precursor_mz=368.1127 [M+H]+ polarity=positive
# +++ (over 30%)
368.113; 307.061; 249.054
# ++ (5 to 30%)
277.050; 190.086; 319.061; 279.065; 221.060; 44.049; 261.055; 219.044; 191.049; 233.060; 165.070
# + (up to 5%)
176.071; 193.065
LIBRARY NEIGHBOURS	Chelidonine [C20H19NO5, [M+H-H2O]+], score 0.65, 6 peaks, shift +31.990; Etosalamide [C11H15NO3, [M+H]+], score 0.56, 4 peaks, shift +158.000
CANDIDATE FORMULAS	C20H17NO6 (-0.4 ppm), C12H19ClFN5O5 (-1.2 ppm), C8H20F3N7O2S2 (-4.8 ppm); 53 CHNOPSFCl formulas within 5 ppm
FORMULA	C20H17NO6
FRAGMENTS	319.061 C19H11O5+; 307.061 C18H11O5+; 279.065 C17H11O4+; 277.050 C17H9O4+; 249.054 C16H9O3+; 221.060 C15H9O2+; 190.086 C11H12NO2+; 44.049 C2H6N+
CLASS	Phthalide isoquinolines
SMILES	CN1CCc2cc3c(cc2C1C1OC(=O)c2c1ccc1c2OCO1)OCO3
NAME	bicuculline
INSTRUMENT	Orbitrap ID-X
COLLISION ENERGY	merged NCE 20/30/60
